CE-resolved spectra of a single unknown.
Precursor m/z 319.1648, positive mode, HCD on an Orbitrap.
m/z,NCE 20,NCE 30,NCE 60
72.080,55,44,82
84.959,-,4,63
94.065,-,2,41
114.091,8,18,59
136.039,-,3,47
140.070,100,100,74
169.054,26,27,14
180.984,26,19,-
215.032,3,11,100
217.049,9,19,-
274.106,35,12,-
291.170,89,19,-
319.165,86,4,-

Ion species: [M+H]+. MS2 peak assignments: 291.170 C16H23N2O3+, 274.106 C15H16NO4+, 140.070 C7H10NO2+, 136.039 C7H6NO2+, 114.091 C6H12NO+, 94.065 C6H8N+, 72.080 C4H10N+. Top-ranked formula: C17H22N2O4. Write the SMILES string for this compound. C(CC)Oc1ccccc1N1C(=O)CC(N2CCOCC2)C1=O.
